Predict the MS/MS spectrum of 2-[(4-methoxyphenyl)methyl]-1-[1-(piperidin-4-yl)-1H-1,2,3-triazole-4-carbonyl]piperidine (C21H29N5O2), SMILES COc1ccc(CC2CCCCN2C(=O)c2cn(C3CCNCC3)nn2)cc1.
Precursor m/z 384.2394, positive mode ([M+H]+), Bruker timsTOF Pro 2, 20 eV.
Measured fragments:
over 30% at m/z 384.2406	273.1606	301.1803	206.1547.
5 to 30% at m/z 84.0820	256.1344	258.1498	204.1387.
